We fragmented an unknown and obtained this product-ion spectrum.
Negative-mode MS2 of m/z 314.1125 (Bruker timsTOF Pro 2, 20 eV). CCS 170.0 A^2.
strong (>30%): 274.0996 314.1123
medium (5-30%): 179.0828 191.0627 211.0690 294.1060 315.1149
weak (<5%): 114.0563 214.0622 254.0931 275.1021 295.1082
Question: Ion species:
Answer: [M-H]-
Question: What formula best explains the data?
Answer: C14H16F3N3O2
Question: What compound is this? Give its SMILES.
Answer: O=C(CN(C(=O)c1c[nH]c(C(F)(F)F)c1)C1CC1)NC1CC1
